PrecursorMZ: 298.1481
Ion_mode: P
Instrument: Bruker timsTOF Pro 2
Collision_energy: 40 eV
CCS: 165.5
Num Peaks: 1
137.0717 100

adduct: [M+H]+
formula: C13H17F2N5O
groups: amide, imidazole, pyrazole
smiles: Cc1nn(C)c(C)c1C(=O)N(C)Cc1nccn1C(F)F
name: N-{[1-(difluoromethyl)-1H-imidazol-2-yl]methyl}-N,1,3,5-tetramethyl-1H-pyrazole-4-carboxamide
